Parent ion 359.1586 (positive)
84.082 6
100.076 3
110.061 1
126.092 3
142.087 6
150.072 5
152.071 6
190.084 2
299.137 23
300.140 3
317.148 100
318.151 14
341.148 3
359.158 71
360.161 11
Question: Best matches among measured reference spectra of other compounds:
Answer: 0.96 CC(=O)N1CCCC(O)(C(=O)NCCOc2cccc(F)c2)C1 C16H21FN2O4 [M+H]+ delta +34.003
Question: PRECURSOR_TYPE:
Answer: [M+H]+
Question: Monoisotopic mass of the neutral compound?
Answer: 358.1504
Question: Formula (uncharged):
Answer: C17H21F3N2O3
Question: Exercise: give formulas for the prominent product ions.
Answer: 317.148 C15H20F3N2O2+; 299.137 C15H18F3N2O+; 142.087 C7H12NO2+; 126.092 C7H12NO+; 84.082 C5H10N+
Question: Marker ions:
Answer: 84.082 = tetrahydropyridinium (piperidine type)
Question: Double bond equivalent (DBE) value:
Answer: 7
Question: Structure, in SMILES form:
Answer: CC(=O)N1CCCC(O)(C(=O)NCCc2ccccc2C(F)(F)F)C1
Question: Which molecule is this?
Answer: 1-acetyl-3-hydroxy-N-{2-[2-(trifluoromethyl)phenyl]ethyl}piperidine-3-carboxamide
Question: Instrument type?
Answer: Bruker timsTOF Pro 2
Question: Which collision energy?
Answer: 20 eV
Question: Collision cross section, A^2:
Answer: 174.3
